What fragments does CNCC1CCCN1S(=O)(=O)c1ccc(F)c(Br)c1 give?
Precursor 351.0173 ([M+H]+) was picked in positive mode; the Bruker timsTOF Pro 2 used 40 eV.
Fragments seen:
strong (>30%): 172.9405 200.9468 236.9024
medium (5-30%): 84.0812 265.9288 319.9751
weak (<5%): 82.0651 96.0810 98.0966 190.9501
